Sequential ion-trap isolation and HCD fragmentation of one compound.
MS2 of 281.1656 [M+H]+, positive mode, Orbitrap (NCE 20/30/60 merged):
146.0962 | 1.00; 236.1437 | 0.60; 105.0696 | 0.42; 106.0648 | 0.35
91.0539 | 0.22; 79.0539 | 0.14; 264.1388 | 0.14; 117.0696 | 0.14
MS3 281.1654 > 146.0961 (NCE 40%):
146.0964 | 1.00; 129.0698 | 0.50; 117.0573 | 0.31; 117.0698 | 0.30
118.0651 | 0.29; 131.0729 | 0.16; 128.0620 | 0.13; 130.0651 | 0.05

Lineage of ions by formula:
C18H21N2O+ -(C8H9NO)-> C10H12N+
FORMULA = C18H20N2O
SMILES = NC(C(=O)N1CCCc2ccccc2C1)c1ccccc1
